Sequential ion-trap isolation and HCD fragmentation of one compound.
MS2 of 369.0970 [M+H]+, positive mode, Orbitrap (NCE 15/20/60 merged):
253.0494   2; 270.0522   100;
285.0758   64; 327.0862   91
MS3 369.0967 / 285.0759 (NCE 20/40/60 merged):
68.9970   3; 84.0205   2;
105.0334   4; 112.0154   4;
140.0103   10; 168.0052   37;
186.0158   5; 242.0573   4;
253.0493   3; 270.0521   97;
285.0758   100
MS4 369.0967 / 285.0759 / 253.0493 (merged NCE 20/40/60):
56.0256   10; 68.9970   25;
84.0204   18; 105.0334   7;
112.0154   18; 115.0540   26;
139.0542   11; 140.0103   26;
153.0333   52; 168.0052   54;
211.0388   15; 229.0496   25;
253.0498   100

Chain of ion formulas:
C20H17O7+, minus C4H4O2 gives C16H13O5+, minus CH4O gives C15H9O4+
Q: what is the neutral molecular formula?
C20H16O7
Class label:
Phenylpropanoids and polyketides / Flavonoids
Which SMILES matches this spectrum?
COc1c(OC(C)=O)cc(OC(C)=O)c2c(=O)cc(-c3ccccc3)oc12
Known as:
5,7-Diacetoxy-8-methoxyflavone
